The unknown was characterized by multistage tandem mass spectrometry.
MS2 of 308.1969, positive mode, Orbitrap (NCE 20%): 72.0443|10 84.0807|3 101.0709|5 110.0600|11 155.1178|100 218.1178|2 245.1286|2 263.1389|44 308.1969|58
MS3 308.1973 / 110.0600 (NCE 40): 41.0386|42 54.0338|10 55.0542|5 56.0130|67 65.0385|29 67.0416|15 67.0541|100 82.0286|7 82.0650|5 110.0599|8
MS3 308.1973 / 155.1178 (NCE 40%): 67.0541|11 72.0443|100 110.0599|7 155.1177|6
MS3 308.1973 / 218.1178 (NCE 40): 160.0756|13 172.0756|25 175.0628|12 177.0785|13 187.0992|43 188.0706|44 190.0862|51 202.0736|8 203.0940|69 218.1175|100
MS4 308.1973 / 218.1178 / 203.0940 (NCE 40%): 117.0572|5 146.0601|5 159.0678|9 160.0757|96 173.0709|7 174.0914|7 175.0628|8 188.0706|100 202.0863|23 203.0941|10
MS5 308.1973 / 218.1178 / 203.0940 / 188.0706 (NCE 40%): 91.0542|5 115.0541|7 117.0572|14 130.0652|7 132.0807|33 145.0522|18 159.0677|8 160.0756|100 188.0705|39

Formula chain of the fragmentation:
C16H26N3O3+, minus C10H18N2O2 gives C6H8NO+
C16H26N3O3+, minus C8H11NO2 gives C8H15N2O+
C16H26N3O3+, minus C3H10N2O gives C13H16NO2+, minus CH3 gives C12H13NO2+, minus CH3 gives C11H10NO2+
adduct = [M+H]+
formula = C16H25N3O3
smiles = COc1cc(NC2CCCN(C(=O)N(C)C)C2)cc(OC)c1
